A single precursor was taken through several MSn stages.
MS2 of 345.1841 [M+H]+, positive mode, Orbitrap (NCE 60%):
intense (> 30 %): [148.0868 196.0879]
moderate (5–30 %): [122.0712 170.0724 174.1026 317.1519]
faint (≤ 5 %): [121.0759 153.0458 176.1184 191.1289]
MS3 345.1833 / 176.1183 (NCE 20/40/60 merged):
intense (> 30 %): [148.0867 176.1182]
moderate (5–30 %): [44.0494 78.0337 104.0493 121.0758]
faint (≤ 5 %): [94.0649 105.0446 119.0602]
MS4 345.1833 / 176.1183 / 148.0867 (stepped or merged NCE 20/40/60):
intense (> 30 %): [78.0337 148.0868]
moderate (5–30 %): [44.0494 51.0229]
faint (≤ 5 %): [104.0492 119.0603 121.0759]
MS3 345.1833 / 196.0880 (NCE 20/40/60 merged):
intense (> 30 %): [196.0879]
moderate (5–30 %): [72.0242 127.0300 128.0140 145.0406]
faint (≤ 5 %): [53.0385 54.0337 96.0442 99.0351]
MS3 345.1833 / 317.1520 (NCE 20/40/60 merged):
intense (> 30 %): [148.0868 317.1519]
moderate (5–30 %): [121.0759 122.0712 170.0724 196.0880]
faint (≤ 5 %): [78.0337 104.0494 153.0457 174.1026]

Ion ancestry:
C17H22FN6O+, minus C7H8FN3O gives C10H14N3+, minus C2H4 gives C8H10N3+
C17H22FN6O+, minus C8H11N3 gives C9H11FN3O+
C17H22FN6O+, minus C2H4 gives C15H18FN6O+
Question: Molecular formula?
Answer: C17H21FN6O
Question: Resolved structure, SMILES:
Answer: Cc1nc(N2CCN(c3cc(C4CCC4)ncn3)CC2)[nH]c(=O)c1F
